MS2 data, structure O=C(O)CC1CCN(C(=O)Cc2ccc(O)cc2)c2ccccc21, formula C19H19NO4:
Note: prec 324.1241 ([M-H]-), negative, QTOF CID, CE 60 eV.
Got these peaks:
77.0400 16 C6H5-
105.0349 22 C7H5O-
128.0503 83 C9H6N-
132.0215 60 C8H4O2-
133.0288 32 C8H5O2-
142.0660 100 C10H8N-
144.0814 39 C10H10N-
146.0970 10 C10H12N-
